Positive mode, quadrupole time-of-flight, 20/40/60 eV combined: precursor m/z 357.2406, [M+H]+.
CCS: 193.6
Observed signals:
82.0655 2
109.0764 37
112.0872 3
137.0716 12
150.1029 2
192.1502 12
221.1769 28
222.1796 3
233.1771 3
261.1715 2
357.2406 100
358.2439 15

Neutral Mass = 356.2325
Precursor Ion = C19H29N6O+
Fragments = 233.1771 C13H21N4+, 221.1769 C12H21N4+, 192.1502 C11H18N3+, 137.0716 C7H9N2O+, 109.0764 C6H9N2+
Formula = C19H28N6O
Rdbe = 9
Groups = amide; pyrrolidine; pyrazole
Smiles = Cc1cc(C)n(CC(=O)N2CC(c3nc(C(C)C)n[nH]3)C(C3CC3)C2)n1
